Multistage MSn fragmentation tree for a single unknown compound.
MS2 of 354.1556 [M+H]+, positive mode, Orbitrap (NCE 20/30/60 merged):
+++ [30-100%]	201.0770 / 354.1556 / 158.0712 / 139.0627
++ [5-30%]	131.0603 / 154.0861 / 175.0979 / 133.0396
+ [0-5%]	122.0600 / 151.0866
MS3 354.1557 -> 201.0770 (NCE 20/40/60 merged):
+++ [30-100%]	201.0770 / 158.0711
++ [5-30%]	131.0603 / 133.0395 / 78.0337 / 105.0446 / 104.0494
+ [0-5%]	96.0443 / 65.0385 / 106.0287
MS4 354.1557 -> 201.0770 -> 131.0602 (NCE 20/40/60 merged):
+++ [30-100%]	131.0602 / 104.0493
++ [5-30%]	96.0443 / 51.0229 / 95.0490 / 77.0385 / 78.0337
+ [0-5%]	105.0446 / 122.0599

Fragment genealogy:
C18H20N5O3+ -(C8H11NO2)-> C10H9N4O+ -(C2H2N2O)-> C8H7N2+
What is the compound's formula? C18H19N5O3
Which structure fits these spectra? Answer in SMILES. c1(CNC(=O)Nc2cc(OC)ccc2OC)cccnc1-n1ccnc1
